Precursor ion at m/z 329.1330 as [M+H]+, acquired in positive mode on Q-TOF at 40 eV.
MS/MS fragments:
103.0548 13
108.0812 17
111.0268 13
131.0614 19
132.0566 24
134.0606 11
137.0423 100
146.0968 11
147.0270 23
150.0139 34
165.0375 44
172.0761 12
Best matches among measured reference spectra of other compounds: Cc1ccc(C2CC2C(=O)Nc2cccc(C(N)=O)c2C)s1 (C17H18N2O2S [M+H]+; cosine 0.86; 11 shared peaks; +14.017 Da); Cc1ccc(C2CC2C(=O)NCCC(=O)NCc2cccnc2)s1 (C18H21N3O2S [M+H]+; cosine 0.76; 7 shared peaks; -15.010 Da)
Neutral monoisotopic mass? 328.1245
What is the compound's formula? C18H20N2O2S
Fragment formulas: 165.0375 C9H9OS+, 150.0139 C8H6OS+, 147.0270 C9H7S+, 137.0423 C8H9S+, 132.0566 C9H8O+, 131.0614 C8H7N2+, 108.0812 C7H10N+, 103.0548 C8H7+
What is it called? N,2-dimethyl-3-[2-(5-methylthiophen-2-yl)cyclopropaneamido]benzamide
Structure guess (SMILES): CNC(=O)c1cccc(NC(=O)C2CC2c2ccc(C)s2)c1C
